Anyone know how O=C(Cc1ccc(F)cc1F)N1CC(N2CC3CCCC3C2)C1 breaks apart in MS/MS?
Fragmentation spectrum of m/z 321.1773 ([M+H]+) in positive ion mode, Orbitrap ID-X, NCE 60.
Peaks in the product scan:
  56.049 -> 18.0 (C3H6N+)
  58.065 -> 9.5 (C3H8N+)
  67.054 -> 6.7 (C5H7+)
  68.049 -> 7.4 (C4H6N+)
  70.065 -> 6.5 (C4H8N+)
  81.070 -> 12.6 (C6H9+)
  93.070 -> 6.9 (C7H9+)
  95.085 -> 12.3 (C7H11+)
  124.112 -> 31.5 (C8H14N+)
  127.035 -> 30.9 (C7H5F2+)
  150.128 -> 100.0 (C10H16N+)
  166.147 -> 10.8 (C10H18N2+)
